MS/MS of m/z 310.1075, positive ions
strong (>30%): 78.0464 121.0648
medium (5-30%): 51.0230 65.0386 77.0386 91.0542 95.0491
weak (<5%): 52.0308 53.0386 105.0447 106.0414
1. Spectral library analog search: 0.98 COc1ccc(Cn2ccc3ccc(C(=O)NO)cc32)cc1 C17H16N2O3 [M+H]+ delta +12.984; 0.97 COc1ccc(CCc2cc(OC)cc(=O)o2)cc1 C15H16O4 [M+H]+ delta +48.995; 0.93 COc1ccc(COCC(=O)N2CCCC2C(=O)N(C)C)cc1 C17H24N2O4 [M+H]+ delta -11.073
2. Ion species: [M+H]+
3. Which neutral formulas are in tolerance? C9H17FN5O4P (0.0 ppm), C8H19ClF3N5S (+0.1 ppm), C18H15NO4 (+0.4 ppm), C11H15N7O2S (-1.8 ppm), C13H24ClNOS2 (+4.7 ppm); 23 CHNOPSFCl formulas within 5 ppm
4. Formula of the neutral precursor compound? C18H15NO4
5. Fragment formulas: 121.0648 C8H9O+, 106.0414 C7H6O+, 95.0491 C6H7O+, 91.0542 C7H7+, 78.0464 C6H6+, 77.0386 C6H5+, 65.0386 C5H5+
6. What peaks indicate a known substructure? 121.0648 = methoxybenzyl; 91.0542 = benzyl/tropylium; 77.0386 = phenyl
7. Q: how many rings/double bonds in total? 12
8. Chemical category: 1-benzylquinolines
9. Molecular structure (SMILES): COc1ccc(Cn2cc(C(=O)O)c(=O)c3ccccc32)cc1
10. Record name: BQCA
11. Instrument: Orbitrap ID-X, MSn scans merged into one pseudo-MS2
12. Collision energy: NCE 15/20/40/60 merged
